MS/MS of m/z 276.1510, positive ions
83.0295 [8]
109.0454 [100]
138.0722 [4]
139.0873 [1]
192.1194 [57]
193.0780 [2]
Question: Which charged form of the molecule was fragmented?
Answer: [M+H]+
Question: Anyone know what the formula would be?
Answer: C15H18FN3O
Question: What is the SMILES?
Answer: C(C1CC1)N(Cc1ccc(F)cc1)Cc1nnc(C)o1
Question: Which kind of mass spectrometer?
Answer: Bruker timsTOF Pro 2
Question: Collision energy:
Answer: 20/40/60 eV combined
Question: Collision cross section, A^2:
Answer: 162.8
